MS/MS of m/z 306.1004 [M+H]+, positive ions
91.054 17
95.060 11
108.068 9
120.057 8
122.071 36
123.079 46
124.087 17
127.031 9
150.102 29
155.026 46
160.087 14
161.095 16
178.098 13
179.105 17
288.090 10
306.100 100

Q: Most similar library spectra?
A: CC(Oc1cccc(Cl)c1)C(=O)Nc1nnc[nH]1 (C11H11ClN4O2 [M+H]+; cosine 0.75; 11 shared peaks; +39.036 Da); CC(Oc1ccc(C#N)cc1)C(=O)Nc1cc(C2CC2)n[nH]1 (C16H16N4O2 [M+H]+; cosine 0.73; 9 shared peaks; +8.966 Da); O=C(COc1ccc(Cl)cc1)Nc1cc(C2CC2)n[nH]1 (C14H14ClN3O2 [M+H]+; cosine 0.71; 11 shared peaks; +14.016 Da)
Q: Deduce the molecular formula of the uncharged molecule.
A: C15H16ClN3O2
Q: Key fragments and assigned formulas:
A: 179.105 C9H13N3O+, 155.026 C8H8ClO+, 150.102 C8H12N3+, 123.079 C6H9N3+, 122.071 C6H8N3+
Q: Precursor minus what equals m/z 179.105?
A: C6H4ClO
Q: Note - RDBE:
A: 9
Q: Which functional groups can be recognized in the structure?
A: amide; benzene ring; pyrimidine; aryl chloride
Q: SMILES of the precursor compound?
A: Cc1cc(CNC(=O)C(C)Oc2cccc(Cl)c2)ncn1
Q: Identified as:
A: 2-(3-chlorophenoxy)-N-[(6-methylpyrimidin-4-yl)methyl]propanamide
Q: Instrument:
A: Orbitrap ID-X
Q: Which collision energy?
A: stepped or merged NCE 20/30/60
